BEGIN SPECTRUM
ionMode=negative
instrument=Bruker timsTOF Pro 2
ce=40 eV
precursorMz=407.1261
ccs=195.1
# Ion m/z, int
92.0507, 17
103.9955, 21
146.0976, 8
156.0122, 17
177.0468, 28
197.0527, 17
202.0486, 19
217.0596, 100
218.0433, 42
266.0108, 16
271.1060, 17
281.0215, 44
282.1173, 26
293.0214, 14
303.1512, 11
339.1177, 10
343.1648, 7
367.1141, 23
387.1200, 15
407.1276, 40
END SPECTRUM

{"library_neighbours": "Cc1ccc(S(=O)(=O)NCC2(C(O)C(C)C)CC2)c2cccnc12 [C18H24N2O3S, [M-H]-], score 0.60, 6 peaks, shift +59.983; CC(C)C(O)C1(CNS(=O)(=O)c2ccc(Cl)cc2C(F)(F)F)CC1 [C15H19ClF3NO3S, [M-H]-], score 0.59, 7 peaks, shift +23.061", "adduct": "[M-H]-", "candidate_formulas": "C17H23F3N2O4S (+0.8 ppm), C19H25Cl2F3N2 (-3.2 ppm), C24H25O2PS (+5.1 ppm); 189 CHNOPSFCl formulas within 10 ppm", "formula": "C17H23F3N2O4S", "fragments": "367.1141 C17H20FN2O4S-, 282.1173 C14H20NO3S-, 281.0215 C9H8F3N2O3S-, 202.0486 C9H7F3NO-, 103.9955 C3F2NO-", "rdbe": "6", "groups": "amide, alcohol, sulfonamide, benzene ring, trifluoromethyl", "smiles": "CC(C)C(O)C1(CNS(=O)(=O)c2ccc(C(=O)NCC(F)(F)F)cc2)CC1"}
